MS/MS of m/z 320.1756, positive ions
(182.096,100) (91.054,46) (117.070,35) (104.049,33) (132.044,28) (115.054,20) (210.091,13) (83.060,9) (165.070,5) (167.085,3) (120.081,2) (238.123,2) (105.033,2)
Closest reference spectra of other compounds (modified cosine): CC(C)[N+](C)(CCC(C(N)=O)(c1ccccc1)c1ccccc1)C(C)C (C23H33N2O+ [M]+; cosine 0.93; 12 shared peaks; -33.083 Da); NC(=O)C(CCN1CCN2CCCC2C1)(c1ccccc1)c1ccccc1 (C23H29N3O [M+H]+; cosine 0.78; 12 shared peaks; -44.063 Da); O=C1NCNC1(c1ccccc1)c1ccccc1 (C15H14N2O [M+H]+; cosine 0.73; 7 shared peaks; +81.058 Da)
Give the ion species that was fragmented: [M+H]+
Candidate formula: C20H21N3O
Formula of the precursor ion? C20H22N3O+
Name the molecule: Imidafenacin
Any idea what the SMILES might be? c1(C(CCn2ccnc2C)(C(N)=O)c2ccccc2)ccccc1
MS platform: Orbitrap ID-X
CE: NCE 60%
